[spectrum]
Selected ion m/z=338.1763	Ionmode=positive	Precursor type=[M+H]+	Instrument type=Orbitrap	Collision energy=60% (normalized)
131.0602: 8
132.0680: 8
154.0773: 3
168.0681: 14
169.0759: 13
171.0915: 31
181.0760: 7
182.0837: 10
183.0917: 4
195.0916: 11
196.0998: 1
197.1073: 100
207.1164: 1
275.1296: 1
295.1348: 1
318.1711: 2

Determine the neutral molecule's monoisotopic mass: 337.1703. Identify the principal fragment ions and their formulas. 197.1073 C13H13N2+, 195.0916 C13H11N2+, 171.0915 C11H11N2+, 169.0759 C11H9N2+, 131.0602 C8H7N2+. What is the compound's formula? C19H20FN5. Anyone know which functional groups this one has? aniline nitrogen, pyridine, piperidine, pyrimidine, aryl fluoride. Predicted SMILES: CCc1ncnc(N2CCC(c3ccc4cccnc4n3)CC2)c1F.
